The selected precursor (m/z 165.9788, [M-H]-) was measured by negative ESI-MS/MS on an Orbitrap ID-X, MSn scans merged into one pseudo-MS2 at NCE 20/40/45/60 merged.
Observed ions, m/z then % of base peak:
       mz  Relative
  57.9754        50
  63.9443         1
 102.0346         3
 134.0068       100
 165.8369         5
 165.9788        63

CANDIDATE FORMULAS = C7H5NS2 (-1.6 ppm), C4H3F2NO2S (+4.9 ppm)
FORMULA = C7H5NS2
GROUPS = thiol, benzene ring, thiazole
SMILES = Sc1nc2ccccc2s1
NAME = 2-mercaptobenzothiazole
